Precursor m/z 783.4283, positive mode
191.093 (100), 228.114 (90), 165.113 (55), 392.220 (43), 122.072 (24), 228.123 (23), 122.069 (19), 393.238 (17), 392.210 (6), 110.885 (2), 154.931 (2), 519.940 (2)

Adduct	[2M+H]+
Formula	C21H25N7O
Precursor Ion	C42H51N14O2+
Smiles	CCc1c(NC(=O)N2CCN(c3cnccn3)CC2)cnn1-c1cccc(C)c1
Name	N-[5-ethyl-1-(3-methylphenyl)-1H-pyrazol-4-yl]-4-(pyrazin-2-yl)piperazine-1-carboxamide
Instrument	Bruker timsTOF Pro 2
Collision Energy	60 eV
Ccs	289.9
